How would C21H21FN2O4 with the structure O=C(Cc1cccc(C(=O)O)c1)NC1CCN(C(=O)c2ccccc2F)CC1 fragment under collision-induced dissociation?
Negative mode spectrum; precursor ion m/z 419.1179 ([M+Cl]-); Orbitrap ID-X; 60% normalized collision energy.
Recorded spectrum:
91.055 100
135.044 91
145.040 28
117.034 14
61.988 8
